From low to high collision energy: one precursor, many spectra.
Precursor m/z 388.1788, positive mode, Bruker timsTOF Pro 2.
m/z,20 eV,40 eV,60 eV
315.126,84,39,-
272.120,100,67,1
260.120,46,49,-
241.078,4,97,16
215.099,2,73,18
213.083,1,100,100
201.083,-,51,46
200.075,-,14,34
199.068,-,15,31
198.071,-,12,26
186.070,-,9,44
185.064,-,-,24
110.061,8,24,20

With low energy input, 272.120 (C15H15FN3O+) is the prominent product ion; with high energy input, 213.083 (C13H10FN2+) is.
- Adduct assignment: [M+H]+
- Exercise: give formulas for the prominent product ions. 315.126 C16H16FN4O2+, 272.120 C15H15FN3O+, 260.120 C14H15FN3O+, 241.078 C14H10FN2O+, 215.099 C13H12FN2+, 213.083 C13H10FN2+, 201.083 C12H10FN2+, 200.075 C12H9FN2+
- Identify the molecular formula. C19H22FN5O3
- Please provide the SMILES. C1(=O)CC(CNC(=O)N2CCCO2)C(c2cnn(-c3ccc(F)cc3)c2)N1C
